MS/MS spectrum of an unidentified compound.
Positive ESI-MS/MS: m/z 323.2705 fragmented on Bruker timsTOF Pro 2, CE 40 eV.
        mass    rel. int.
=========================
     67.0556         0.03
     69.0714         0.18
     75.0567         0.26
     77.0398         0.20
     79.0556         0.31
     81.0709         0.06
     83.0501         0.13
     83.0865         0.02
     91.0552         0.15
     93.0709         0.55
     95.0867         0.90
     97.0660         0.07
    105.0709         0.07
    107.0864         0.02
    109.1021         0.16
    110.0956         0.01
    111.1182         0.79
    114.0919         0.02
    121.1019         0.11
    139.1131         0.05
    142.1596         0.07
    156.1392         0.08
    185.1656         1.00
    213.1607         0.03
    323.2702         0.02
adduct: [M+H]+
neutral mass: 322.2620
formula: C19H34N2O2
groups: urea
smiles: CCC1CCC(N(C)C(=O)NC(C2CCOCC2)C2CC2)CC1
